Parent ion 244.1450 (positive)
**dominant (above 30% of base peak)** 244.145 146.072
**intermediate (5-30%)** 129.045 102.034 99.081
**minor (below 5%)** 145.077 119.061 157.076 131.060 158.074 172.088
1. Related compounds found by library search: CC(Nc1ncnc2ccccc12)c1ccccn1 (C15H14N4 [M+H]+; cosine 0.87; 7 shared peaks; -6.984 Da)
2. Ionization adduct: [M+H]+
3. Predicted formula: C14H17N3O
4. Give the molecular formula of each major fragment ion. 146.072 C8H8N3+, 129.045 C8H5N2+, 99.081 C6H11O+
5. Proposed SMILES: CC(Nc1ncnc2ccccc12)C1CCCO1
6. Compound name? N-[1-(oxolan-2-yl)ethyl]quinazolin-4-amine
7. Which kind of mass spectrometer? Bruker timsTOF Pro 2
8. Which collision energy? stepped 20/40/60 eV
9. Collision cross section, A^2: 156.3
